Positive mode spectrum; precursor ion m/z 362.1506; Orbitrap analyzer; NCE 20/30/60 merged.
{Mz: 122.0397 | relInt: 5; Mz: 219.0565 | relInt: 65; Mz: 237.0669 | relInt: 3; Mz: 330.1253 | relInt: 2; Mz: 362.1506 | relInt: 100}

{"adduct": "[M+H]+", "formula": "C18H20FN3O4", "smiles": "C1CN(C(=O)c2nn(-c3ccc(F)cc3)cc2OC)CCC1C(=O)OC"}
